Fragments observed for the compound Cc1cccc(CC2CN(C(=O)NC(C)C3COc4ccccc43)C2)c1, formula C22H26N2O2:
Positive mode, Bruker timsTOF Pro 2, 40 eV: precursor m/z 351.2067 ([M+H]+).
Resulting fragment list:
over 30%	91.0545 [C7H7+]	105.0703 [C8H9+]	130.0784 [C10H10+]	143.0863 [C11H11+]	145.1020 [C11H13+]
5 to 30%	117.0702 [C9H9+]	119.0864 [C9H11+]	128.0628 [C10H8+]	129.0694 [C10H9+]	147.0811 [C10H11O+]
up to 5%	107.0493 [C7H7O+]	115.0547 [C9H7+]
Collision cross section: 185.0
